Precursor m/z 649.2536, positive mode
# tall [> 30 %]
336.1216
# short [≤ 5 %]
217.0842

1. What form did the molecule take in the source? [2M+Na]+
2. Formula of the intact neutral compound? C18H19NO4
3. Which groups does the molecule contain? carboxylic acid, amide, benzene ring
4. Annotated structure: CC(C)OCc1ccc(C(=O)Nc2ccccc2C(=O)O)cc1
5. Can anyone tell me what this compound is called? 2-{4-[(propan-2-yloxy)methyl]benzamido}benzoic acid
6. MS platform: Bruker timsTOF Pro 2
7. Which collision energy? 40 eV
8. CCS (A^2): 246.6
